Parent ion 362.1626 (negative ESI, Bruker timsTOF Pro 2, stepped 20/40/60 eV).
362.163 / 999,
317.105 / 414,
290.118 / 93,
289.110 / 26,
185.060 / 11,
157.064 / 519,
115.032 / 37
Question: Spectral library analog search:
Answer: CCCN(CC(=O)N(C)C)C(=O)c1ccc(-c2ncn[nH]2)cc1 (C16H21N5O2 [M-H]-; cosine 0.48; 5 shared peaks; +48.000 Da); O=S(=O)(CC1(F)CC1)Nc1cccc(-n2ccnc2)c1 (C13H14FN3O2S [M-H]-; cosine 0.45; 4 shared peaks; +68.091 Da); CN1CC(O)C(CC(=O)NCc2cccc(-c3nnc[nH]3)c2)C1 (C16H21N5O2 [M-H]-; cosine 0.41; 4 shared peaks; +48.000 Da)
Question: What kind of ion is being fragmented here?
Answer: [M-H]-
Question: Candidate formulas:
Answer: C20H21N5O2 (+1.0 ppm), C16H30Cl2F3N (-2.4 ppm), C9H27ClFN9OS (-9.1 ppm); 56 CHNOPSFCl formulas within 10 ppm
Question: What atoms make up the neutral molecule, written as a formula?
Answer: C20H21N5O2
Question: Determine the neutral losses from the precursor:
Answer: C2H7N (dimethylamine or ethylamine) to 317.105
Question: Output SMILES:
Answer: Cc1nnc(-c2ccc(C(=O)Nc3ccc(CC(=O)N(C)C)cc3)cc2)[nH]1
